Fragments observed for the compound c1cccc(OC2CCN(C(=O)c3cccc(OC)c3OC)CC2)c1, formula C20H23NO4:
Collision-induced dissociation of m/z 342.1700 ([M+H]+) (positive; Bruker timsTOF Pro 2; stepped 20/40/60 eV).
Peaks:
STRONG [above 30% of base peak]	165.0556 [C9H9O3+]
MEDIUM [5-30%]	122.0371 [C7H6O2+] / 342.1707 [C20H24NO4+] / 121.0293 [C7H5O2+] / 150.0319 / 77.0390 [C6H5+]
Collision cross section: 183.6
